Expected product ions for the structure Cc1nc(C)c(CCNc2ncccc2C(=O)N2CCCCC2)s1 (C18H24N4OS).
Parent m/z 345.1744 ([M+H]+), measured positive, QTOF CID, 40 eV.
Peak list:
97.0111	13 [C5H5S+],
98.0972	21,
99.0267	32,
121.0399	20 [C6H5N2O+],
126.0381	40 [C6H8NS+],
135.0559	36 [C7H7N2O+],
138.0011	19,
138.0375	28 [C7H8NS+],
140.0530	81 [C7H10NS+],
147.0563	24 [C8H7N2O+],
175.0886	20,
185.0715	42 [C11H9N2O+],
201.0487	100 [C11H9N2S+],
219.0587	82,
242.0742	15 [C13H12N3S+],
260.0852	95 [C13H14N3OS+]
